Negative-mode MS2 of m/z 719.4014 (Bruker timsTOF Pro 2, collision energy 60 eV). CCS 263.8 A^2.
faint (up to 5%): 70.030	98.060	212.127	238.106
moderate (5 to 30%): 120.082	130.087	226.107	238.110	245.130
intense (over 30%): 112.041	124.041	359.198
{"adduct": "[2M-H]-", "formula": "C20H28N2O4", "groups": "carboxylic acid, amide, lactam, benzene ring", "smiles": "CCCC(CNC(=O)C1CCC(=O)N(c2ccc(C)c(C)c2)C1)C(=O)O"}
